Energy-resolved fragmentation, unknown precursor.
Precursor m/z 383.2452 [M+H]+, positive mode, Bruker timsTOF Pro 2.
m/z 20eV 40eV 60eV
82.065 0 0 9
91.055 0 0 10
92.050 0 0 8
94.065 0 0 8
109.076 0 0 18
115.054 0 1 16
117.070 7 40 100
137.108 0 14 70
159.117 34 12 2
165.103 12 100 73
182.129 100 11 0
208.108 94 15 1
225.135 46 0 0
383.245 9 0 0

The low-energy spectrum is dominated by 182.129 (C9H16N3O+), the high-energy spectrum by 117.070 (C9H9+).
Main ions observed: 225.135 C10H17N4O2+, 208.108 C10H14N3O2+, 182.129 C9H16N3O+, 165.103 C9H13N2O+, 159.117 C12H15+, 137.108 C8H13N2+, 117.070 C9H9+, 115.054 C9H7+. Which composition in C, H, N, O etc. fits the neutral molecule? C22H30N4O2. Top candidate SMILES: n1[nH]c(=O)c(CNC(=O)NC2c3ccccc3CCCC2C)c(CC)c1CC.
